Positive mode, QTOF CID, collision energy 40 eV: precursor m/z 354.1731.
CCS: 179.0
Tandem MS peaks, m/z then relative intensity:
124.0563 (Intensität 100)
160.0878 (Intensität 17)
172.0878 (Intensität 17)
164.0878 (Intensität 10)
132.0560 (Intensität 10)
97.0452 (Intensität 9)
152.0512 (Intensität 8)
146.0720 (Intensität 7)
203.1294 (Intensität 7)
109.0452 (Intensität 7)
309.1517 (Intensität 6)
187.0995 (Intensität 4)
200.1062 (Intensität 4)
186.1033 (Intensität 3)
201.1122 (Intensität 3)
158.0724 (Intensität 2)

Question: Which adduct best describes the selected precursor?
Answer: [M+H]+
Question: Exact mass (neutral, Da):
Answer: 353.1652
Question: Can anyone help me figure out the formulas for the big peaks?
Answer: 309.1517 C18H18FN4+; 203.1294 C11H15N4+; 164.0878 C10H11FN+; 152.0512 C8H7FNO+; 132.0560 C7H6N3+; 124.0563 C7H7FN+; 109.0452 C7H6F+; 97.0452 C6H6F+
Question: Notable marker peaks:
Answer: 109.0452 = fluorobenzyl
Question: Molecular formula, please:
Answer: C19H20FN5O
Question: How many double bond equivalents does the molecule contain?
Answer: 12
Question: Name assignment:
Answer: 2-[4-(3-cyanopyridin-2-yl)-1,4-diazepan-1-yl]-2-(4-fluorophenyl)acetamide
Question: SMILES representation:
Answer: N#Cc1cccnc1N1CCCN(C(C(N)=O)c2ccc(F)cc2)CC1
